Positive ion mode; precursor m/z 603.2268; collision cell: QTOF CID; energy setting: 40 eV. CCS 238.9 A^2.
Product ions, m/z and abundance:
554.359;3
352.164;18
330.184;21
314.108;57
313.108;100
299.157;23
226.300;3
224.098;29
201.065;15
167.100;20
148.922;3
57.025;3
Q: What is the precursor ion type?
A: [2M+Na]+
Q: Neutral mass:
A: 290.1179
Q: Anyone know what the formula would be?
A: C14H15FN4O2
Q: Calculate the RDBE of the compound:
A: 9
